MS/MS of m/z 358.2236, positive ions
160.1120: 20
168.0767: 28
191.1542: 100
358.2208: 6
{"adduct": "[M+H]+", "candidate_formulas": "C15H32FNO7 (+0.1 ppm), C19H27N5O2 (-0.4 ppm), C14H30F3N5S (-3.0 ppm); 14 CHNOPSFCl formulas within 5 ppm", "formula": "C19H27N5O2", "fragments": "191.1542 C12H19N2+; 168.0767 C7H10N3O2+; 160.1120 C11H14N+", "smiles": "C1CCC(N(C)C(=O)Nc2ccn(CCOC)n2)CN1c1ccccc1", "name": "3-[1-(2-methoxyethyl)-1H-pyrazol-3-yl]-1-methyl-1-(1-phenylpiperidin-3-yl)urea", "instrument": "Orbitrap ID-X", "collision_energy": "NCE 15"}
